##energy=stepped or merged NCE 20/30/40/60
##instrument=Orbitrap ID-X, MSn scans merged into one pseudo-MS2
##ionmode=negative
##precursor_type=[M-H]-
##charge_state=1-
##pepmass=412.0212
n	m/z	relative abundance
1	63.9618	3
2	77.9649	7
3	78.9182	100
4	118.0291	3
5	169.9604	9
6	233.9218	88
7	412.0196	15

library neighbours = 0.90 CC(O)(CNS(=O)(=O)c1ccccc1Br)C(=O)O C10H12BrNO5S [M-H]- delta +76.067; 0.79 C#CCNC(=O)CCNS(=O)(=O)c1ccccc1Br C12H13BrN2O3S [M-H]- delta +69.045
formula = C17H20BrNO4S
diagnostic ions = 78.9182 = bromide
rdbe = 8
groups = alcohol, sulfonamide, benzene ring, aryl bromide
smiles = Cc1ccc(C(CNS(=O)(=O)c2ccccc2Br)OCCO)cc1
